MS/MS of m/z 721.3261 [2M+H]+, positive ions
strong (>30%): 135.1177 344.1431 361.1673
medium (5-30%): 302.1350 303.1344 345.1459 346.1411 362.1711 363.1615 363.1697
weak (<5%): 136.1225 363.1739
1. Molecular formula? C20H25ClN2O2
2. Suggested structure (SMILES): NC(=O)CC(NC(=O)C12CC3CC(CC(C3)C1)C2)c1cccc(Cl)c1
3. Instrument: Bruker timsTOF Pro 2
4. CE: stepped 20/40/60 eV
